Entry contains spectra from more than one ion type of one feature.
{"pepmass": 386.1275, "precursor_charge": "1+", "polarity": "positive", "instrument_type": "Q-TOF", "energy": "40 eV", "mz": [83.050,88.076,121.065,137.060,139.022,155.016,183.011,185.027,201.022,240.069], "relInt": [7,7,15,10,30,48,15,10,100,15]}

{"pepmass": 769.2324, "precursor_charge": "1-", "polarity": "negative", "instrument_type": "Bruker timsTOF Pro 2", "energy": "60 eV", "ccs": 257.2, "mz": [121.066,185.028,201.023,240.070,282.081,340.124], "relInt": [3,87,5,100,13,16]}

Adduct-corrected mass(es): 385.1202 from 386.1275 as [M+H]+; 385.1198 from 769.2324 as [2M-H]-.
formula: C17H23NO7S
fragments: from the [M+H]+ precursor, 240.069 C11H14NO3S+, 201.022 C8H9O4S+, 183.011 C8H7O3S+, 155.016 C7H7O2S+, 139.022 C7H7OS+
smiles: COc1ccc(S(=O)(=O)N2CC(C)OC3(CCOC3)C2)c(CC(=O)O)c1
